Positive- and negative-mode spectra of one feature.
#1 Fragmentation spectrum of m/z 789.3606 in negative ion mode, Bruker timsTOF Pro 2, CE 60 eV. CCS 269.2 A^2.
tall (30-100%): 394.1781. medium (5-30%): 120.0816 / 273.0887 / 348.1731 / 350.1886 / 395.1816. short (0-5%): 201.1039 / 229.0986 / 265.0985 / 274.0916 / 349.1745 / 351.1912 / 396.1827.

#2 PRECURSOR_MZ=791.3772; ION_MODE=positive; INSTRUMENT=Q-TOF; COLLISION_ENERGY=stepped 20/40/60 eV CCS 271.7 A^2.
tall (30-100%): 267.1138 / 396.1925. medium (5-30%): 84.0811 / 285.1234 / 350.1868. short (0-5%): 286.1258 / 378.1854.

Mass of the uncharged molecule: 395.1839 from 789.3606 as [2M-H]-; 395.1850 from 791.3772 as [2M+H]+.
Write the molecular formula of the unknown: C22H25N3O4
Write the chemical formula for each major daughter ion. from the [2M+H]+ precursor, 396.1925 C22H26N3O4+; 350.1868 C21H24N3O2+; 285.1234 C16H17N2O3+; 267.1138 C16H15N2O2+; 84.0811 C5H10N+
Compound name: 1-{3-[2-methyl-2-(pyridin-3-yl)propanamido]benzoyl}piperidine-2-carboxylic acid
Tentative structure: CC(C)(C(=O)Nc1cccc(C(=O)N2CCCCC2C(=O)O)c1)c1cccnc1
